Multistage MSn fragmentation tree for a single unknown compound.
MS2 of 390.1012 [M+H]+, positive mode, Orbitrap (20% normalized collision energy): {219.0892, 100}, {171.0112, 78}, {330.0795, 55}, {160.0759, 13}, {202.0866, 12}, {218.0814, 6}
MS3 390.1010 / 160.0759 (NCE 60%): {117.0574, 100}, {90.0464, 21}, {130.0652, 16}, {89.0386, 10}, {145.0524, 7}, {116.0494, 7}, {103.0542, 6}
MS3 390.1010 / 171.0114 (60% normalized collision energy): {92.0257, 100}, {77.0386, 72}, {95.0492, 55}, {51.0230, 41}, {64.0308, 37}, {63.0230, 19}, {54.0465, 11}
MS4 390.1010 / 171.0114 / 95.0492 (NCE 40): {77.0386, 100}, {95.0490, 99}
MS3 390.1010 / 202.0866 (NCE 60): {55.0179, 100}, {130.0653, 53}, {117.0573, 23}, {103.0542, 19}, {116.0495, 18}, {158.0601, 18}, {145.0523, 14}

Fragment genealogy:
C19H20NO6S+, minus C9H10O5S gives C10H10NO+
C19H20NO6S+, minus C12H13NO3 gives C7H7O3S+, minus CO2S gives C6H7O+
C19H20NO6S+, minus C7H8O4S gives C12H12NO2+
Anyone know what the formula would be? C19H19NO6S. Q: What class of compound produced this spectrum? Indolyl carboxylic acids and derivatives. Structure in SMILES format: COc1ccc(S(=O)(=O)n2cc(CCC(=O)O)c3cc(OC)ccc32)cc1. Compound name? Indeglitazar.
